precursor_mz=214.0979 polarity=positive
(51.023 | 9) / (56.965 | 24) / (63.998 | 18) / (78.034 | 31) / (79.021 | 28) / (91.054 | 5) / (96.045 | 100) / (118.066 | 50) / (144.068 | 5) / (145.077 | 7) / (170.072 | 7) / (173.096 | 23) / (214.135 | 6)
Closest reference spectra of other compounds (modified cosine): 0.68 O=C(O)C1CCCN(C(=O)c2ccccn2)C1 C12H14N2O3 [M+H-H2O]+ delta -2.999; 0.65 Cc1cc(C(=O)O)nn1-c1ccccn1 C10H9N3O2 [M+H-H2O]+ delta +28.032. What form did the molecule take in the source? [M+H-H2O]+. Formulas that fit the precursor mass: C12H13N3O2 (+1.8 ppm), C7H16F3N3S (-2.2 ppm), C9H14FN3O3 (-3.2 ppm), C9H17ClF3N (+4.4 ppm). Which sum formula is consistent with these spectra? C12H13N3O2. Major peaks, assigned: 173.096 C10H11N3+; 170.072 C10H8N3+; 78.034 C5H4N+. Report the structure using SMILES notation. n1ccccc1-n1nc(C(=O)O)cc1C(C)C. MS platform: Orbitrap ID-X. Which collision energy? 60% (normalized).
